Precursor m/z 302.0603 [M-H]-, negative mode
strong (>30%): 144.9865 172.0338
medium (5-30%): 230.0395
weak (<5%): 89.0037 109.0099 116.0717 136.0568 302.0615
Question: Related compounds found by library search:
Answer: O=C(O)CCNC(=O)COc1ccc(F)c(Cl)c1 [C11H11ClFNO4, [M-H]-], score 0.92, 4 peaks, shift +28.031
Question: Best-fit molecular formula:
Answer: C13H15ClFNO4
Question: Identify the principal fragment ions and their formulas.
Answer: 230.0395 C10H10ClFNO2-; 172.0338 C8H8ClFN-; 144.9865 C6H3ClFO-; 109.0099 C6H2FO-
Question: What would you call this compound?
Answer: 3-[2-(3-chloro-4-fluorophenoxy)-N-ethylacetamido]propanoic acid
Question: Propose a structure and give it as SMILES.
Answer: CCN(CCC(=O)O)C(=O)COc1ccc(F)c(Cl)c1
Question: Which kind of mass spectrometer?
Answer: Bruker timsTOF Pro 2
Question: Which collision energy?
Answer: 20/40/60 eV combined
Question: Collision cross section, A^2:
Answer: 167.7
